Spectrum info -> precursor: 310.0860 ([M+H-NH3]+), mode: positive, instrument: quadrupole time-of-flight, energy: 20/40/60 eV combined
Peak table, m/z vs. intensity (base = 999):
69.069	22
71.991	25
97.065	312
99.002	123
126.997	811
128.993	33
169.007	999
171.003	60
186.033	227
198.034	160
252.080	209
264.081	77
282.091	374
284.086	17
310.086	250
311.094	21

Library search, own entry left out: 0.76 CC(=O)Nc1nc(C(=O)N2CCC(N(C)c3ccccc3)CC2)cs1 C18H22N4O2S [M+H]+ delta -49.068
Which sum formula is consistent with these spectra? C13H18N4O4S
Losses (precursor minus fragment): CO (carbon monoxide) to 282.091
State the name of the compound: N-[(4-carbamoyloxan-4-yl)methyl]-2-acetamido-1,3-thiazole-4-carboxamide
SMILES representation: O=C(C)Nc1nc(C(=O)NCC2(C(N)=O)CCOCC2)cs1
